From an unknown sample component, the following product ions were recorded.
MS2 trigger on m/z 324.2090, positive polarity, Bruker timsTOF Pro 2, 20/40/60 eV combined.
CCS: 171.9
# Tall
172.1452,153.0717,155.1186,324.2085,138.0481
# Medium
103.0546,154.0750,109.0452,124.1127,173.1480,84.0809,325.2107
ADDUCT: [M+H]+
FRAGMENTS: 172.1452 C8H18N3O+, 155.1186 C8H15N2O+, 153.0717 C9H10FO+, 124.1127 C8H14N+, 109.0452 C7H6F+, 103.0546 C8H7+, 84.0809 C5H10N+
FORMULA: C17H26FN3O2
SMILES: COc1cc(C(C)NC(=O)N2CCC(CN(C)C)C2)ccc1F
